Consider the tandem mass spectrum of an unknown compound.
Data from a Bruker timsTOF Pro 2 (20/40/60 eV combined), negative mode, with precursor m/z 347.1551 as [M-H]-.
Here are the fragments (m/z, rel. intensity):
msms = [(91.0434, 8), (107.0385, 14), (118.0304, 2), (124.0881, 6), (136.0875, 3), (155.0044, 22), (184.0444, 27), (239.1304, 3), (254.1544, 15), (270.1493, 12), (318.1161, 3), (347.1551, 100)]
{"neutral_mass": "348.1620", "precursor_ion": "C17H23N4O2S-", "fragments": "184.0444 C8H10NO2S-, 124.0881 C6H10N3-, 91.0434 C6H5N-", "formula": "C17H24N4O2S", "rdbe": "8", "groups": "aniline nitrogen, benzene ring", "smiles": "CCS(=O)(=O)c1ccc(NC2CCc3nc(C(C)C)nn3C2)cc1"}
